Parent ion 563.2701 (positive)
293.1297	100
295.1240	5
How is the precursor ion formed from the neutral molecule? [2M+Na]+. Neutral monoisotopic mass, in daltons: 270.1402. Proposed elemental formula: C13H22N2O2S. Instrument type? Bruker timsTOF Pro 2. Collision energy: 20/40/60 eV combined. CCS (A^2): 233.3.
